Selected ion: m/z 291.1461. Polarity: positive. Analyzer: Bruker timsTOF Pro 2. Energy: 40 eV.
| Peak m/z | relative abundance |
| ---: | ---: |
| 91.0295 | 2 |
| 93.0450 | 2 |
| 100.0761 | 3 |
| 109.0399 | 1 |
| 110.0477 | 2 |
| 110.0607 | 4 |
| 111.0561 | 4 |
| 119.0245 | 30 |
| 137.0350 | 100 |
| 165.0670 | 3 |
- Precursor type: [M+H]+
- Molecular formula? C14H18N4O3
- Inferred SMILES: CCOc1ccc(NC(=O)Nc2c(C)noc2CC)cn1
